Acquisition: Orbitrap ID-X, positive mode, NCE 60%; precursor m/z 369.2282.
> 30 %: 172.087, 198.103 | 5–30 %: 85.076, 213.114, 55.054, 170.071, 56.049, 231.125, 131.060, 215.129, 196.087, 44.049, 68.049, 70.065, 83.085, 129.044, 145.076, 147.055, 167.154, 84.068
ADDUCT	[M+H]+
NEUTRAL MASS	368.2212
FRAGMENTS	198.103 C12H12N3+; 172.087 C10H10N3+; 85.076 C4H9N2+
FORMULA	C21H28N4O2
GROUPS	ester; tertiary amine; benzene ring; piperazine; pyrimidine
SMILES	CCOC(=O)c1nc(N2CCN(C3CCCCC3)CC2)c2ccccc2n1
